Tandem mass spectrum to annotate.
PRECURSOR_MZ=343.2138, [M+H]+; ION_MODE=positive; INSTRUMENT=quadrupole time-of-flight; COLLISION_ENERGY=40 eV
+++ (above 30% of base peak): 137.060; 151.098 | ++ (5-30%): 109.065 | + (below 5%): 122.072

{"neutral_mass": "342.2056", "precursor_ion": "C19H27N4O2+", "fragments": "151.098 C7H11N4+, 137.060 C8H9O2+, 109.065 C7H9O+", "formula": "C19H26N4O2", "rdbe": "9", "groups": "methoxy, aniline nitrogen, benzene ring, pyrimidine", "smiles": "COc1ccc(CNc2nccc(N(C)C)n2)c(OC2CCCC2)c1", "name": "N2-{[2-(cyclopentyloxy)-4-methoxyphenyl]methyl}-N4,N4-dimethylpyrimidine-2,4-diamine"}
